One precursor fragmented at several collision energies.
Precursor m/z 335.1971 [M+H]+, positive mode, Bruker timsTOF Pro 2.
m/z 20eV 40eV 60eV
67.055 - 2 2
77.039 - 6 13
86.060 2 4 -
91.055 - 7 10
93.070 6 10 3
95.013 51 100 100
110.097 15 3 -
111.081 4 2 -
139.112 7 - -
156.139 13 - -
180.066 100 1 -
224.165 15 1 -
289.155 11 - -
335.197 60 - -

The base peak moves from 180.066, C9H10NO3+, at the lowest energy to 95.013, C5H3O2+, at the highest.
Question: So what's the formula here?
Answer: C18H26N2O4
Question: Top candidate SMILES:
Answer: CCOC1CC(NC(=O)CCCNC(=O)c2ccco2)C12CCC2
